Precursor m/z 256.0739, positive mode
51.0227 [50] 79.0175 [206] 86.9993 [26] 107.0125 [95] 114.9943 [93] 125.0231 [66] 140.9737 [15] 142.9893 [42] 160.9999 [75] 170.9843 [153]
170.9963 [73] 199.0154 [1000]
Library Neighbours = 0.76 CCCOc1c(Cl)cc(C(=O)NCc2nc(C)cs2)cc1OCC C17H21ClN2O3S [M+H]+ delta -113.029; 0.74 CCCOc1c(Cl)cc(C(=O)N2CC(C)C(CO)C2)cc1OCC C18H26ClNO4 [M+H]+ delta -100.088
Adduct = [M+H]+
Candidate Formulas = C12H14ClNO3 (+1.6 ppm), C13H9F4N (-1.9 ppm), C10H16ClF2NS (+2.4 ppm), C8H15F2N3S2 (-3.6 ppm); 12 CHNOPSFCl formulas within 5 ppm
Formula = C12H14ClNO3
Smiles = CCOc1cc(C(=O)NC2CC2)cc(Cl)c1O
Instrument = Orbitrap ID-X
Collision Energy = stepped or merged NCE 15/20/60
